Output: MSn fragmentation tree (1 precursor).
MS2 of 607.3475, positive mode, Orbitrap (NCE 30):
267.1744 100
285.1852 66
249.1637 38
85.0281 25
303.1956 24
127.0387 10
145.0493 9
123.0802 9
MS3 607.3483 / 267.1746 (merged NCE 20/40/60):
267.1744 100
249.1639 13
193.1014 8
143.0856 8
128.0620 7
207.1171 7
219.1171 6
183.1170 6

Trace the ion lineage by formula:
C33H51O10+, minus C14H28O9 gives C19H23O+
What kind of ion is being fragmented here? [M+H]+
Write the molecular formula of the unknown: C33H50O10
Identify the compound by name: (1beta,3beta,9xi,11alpha,14xi)-1,3,11-Trihydroxyfurosta-5,20(22),25-trien-27-yl beta-D-glucopyranoside
Tentative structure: C(CC1=C(C)C2C(CC3C4CC=C5CC(O)CC(O)C5(C)C4C(O)CC32C)O1)C(=C)COC1OC(CO)C(O)C(O)C1O
Source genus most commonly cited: Helleborus
